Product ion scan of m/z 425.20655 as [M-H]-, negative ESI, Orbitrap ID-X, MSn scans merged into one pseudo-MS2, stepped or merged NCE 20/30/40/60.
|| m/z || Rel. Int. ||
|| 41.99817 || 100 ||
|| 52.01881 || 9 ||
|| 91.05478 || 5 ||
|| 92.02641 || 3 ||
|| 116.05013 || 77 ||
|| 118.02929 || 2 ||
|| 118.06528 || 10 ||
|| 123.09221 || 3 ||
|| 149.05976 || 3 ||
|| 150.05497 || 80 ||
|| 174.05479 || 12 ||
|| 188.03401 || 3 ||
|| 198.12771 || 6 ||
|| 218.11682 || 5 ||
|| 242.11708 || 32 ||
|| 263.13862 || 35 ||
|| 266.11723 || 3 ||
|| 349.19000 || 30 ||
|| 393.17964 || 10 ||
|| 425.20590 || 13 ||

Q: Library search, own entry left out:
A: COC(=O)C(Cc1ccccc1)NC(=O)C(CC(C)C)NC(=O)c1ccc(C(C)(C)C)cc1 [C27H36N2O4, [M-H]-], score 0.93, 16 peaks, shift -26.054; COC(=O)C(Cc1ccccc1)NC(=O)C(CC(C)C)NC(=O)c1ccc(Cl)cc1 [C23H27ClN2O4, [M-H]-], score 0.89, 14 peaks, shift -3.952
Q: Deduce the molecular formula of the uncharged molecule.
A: C24H30N2O5
Q: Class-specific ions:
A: 41.99817 = cyanate
Q: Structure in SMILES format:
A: C(C)(C)CC(NC(=O)c1ccc(OC)cc1)C(=O)NC(Cc1ccccc1)C(=O)OC
